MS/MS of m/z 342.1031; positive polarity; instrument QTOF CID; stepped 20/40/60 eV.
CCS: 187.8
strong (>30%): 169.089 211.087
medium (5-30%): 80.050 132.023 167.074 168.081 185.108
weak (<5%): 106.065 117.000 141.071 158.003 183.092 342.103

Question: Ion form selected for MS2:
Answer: [M+H]+
Question: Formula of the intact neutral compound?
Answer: C16H15N5O2S
Question: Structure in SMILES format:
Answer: c1cnccc1C(NC(=O)Nc1nnc(OC)s1)c1ccccc1
